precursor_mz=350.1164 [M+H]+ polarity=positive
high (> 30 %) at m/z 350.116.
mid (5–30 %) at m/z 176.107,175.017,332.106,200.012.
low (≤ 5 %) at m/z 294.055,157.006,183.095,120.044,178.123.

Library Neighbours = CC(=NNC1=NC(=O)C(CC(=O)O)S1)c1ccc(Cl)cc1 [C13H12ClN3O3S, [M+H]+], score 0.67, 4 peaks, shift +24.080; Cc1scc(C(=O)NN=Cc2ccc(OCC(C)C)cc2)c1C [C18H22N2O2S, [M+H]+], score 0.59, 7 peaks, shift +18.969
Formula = C16H19N3O4S
Fragments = 332.106 C16H18N3O3S+; 294.055 C12H12N3O4S+; 200.012 C6H6N3O3S+; 176.107 C11H14NO+; 175.017 C5H7N2O3S+
Smiles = CCCCOc1ccc(C=NNC2=NC(=O)C(CC(=O)O)S2)cc1
Instrument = Orbitrap ID-X
Collision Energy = NCE 20%
